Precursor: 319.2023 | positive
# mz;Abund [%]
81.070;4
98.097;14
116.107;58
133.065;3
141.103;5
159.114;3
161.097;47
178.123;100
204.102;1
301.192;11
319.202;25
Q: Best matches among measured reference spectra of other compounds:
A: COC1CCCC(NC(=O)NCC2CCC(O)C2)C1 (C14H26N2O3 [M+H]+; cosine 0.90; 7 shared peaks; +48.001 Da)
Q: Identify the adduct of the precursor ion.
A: [M+H]+
Q: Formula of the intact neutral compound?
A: C18H26N2O3
Q: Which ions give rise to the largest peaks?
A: 301.192 C18H25N2O2+; 178.123 C11H16NO+; 161.097 C11H13O+; 116.107 C6H14NO+; 98.097 C6H12N+
Q: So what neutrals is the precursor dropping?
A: H2O (water) to 301.192
Q: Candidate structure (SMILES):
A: OC1CCCC1CNC(=O)NCC1(c2ccccc2OC)CC1
Q: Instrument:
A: Bruker timsTOF Pro 2
Q: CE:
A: 20 eV
Q: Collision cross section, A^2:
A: 174.1
